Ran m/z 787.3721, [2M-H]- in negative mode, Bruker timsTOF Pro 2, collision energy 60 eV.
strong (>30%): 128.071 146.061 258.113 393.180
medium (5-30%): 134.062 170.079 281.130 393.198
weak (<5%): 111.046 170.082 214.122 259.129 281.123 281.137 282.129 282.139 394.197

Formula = C23H26N2O4
Smiles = Cc1ccc(C(=O)NC(CC(=O)NC2(CC(=O)O)CCC2)c2ccccc2)cc1
